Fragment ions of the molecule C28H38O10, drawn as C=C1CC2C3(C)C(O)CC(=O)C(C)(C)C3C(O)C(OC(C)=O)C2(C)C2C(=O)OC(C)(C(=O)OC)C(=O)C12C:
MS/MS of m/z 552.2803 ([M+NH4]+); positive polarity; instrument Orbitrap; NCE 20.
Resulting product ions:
[457.2224, 1.00]
[475.2331, 0.51]
[355.1906, 0.38]
[373.2014, 0.36]
[343.1540, 0.29]
[439.2125, 0.26]
[317.2114, 0.21]
[309.1722, 0.17]
[429.2278, 0.13]
[327.1956, 0.13]
[337.1798, 0.12]
[411.2173, 0.11]
[299.2004, 0.10]
[415.2122, 0.10]
[397.2015, 0.09]
[387.2166, 0.08]
[207.1382, 0.07]
[315.1964, 0.06]
[385.2007, 0.06]
[249.1479, 0.05]
